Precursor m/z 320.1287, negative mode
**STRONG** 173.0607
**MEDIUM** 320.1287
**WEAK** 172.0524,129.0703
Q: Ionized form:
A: [M-H]-
Q: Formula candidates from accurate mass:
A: C20H19NO3 (-1.6 ppm), C8H22F2N5O4P (-5.5 ppm), C12H20FN3O6 (+7.4 ppm), C15H25ClFNOS (+9.5 ppm); 41 CHNOPSFCl formulas within 10 ppm
Q: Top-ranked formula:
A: C20H19NO3
Q: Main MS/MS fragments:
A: 173.0607 C11H9O2-; 172.0524 C11H8O2-; 129.0703 C10H9-
Q: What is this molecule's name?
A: N-(2,6-dimethylphenyl)-7,8-dimethyl-4-oxo-4H-chromene-2-carboxamide
Q: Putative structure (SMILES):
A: Cc1ccc2c(=O)cc(C(=O)Nc3c(C)cccc3C)oc2c1C
Q: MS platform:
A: Bruker timsTOF Pro 2
Q: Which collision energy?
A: 20/40/60 eV combined
Q: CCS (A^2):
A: 242.4
